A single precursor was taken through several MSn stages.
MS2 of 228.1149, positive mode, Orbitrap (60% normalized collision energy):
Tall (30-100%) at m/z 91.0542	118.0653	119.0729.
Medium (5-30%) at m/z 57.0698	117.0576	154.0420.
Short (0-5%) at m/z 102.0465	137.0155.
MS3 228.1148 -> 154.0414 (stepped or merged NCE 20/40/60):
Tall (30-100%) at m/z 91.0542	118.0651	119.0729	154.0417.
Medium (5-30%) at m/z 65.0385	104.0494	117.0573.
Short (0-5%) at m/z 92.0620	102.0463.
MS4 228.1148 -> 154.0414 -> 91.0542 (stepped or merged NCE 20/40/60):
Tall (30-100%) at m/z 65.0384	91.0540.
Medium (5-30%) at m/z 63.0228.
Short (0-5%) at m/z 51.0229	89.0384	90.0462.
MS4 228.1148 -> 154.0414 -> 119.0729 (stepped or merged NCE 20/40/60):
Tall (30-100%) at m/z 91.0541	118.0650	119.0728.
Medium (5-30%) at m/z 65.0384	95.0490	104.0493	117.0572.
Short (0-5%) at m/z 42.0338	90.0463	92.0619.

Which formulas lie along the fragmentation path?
C12H19ClNO+ -(C4H10O)-> C8H9ClN+ -(CH2ClN)-> C7H7+
C12H19ClNO+ -(C4H10O)-> C8H9ClN+ -(Cl)-> C8H9N+
Adduct	[M+H]+
Formula	C12H18ClNO
Smiles	CC(C)(C)NCC(O)c1ccccc1Cl
